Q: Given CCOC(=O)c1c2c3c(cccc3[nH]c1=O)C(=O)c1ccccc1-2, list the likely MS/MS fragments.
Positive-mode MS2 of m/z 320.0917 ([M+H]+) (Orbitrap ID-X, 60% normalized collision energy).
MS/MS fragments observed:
190.0652 372
202.0654 82
218.0604 999
220.0761 114
230.0606 28
236.0712 29
246.0555 205
248.0711 151
264.0659 21
274.0506 458
